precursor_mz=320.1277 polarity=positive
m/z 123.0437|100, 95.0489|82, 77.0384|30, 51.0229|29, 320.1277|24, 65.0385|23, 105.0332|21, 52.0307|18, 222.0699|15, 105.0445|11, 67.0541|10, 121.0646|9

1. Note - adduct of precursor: [M+H]+
2. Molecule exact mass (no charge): 319.1208
3. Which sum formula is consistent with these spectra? C20H17NO3
4. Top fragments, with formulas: 123.0437 C7H7O2+; 105.0332 C7H5O+; 95.0489 C6H7O+; 77.0384 C6H5+; 67.0541 C5H7+; 65.0385 C5H5+
5. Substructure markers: 105.0332 = benzoyl; 77.0384 = phenyl
6. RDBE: 13
7. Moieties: amide, methoxy, benzene ring
8. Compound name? N-[4-(2-methoxyphenoxy)phenyl]benzamide
9. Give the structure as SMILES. c1(C(=O)Nc2ccc(Oc3ccccc3OC)cc2)ccccc1
10. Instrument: Orbitrap ID-X, MSn scans merged into one pseudo-MS2
11. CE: NCE 20/30/40/60 merged
